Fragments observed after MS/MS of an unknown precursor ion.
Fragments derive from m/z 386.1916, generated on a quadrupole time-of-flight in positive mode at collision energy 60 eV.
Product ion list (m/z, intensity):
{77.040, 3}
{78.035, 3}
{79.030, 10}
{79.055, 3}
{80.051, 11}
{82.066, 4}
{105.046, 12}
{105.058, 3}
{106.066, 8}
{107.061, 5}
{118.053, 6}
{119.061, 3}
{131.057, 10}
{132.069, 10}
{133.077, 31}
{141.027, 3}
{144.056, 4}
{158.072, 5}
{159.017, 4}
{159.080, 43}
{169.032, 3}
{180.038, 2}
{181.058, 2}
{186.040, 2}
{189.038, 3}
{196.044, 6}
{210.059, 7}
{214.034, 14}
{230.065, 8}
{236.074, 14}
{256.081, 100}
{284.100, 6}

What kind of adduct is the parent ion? [M+H]+. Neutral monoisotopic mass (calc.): 385.1838. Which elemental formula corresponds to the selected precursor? C16H23F3N7O+. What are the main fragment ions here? 256.081 C10H9F3N5+, 236.074 C10H8F2N5+, 230.065 C8H7F3N5+, 214.034 C7H3F3N5+, 107.061 C6H7N2+. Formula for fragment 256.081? C10H9F3N5+. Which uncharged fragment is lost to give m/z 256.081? C6H14N2O. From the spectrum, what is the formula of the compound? C16H22F3N7O. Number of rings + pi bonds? 8. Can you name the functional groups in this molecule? amide; tertiary amine; trifluoromethyl. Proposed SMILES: CC(C)NC(=O)CN1CCCN(c2ccc3nnc(C(F)(F)F)n3n2)CC1. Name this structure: N-(propan-2-yl)-2-{4-[3-(trifluoromethyl)-[1,2,4]triazolo[4,3-b]pyridazin-6-yl]-1,4-diazepan-1-yl}acetamide.
